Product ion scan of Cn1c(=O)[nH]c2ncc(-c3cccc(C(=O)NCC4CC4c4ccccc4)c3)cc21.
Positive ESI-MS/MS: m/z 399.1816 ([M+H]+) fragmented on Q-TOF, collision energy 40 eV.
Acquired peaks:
mass/charge, Relative intensity, Ion
91.0545, 0.26, C7H7+
131.0861, 0.50, C10H11+
224.0830, 0.59, C13H10N3O+
225.0900, 0.40, 
226.0981, 0.23, C13H12N3O+
252.0781, 1.00, C14H10N3O2+
269.1047, 0.22, C14H13N4O2+
399.1830, 0.36, C24H23N4O2+
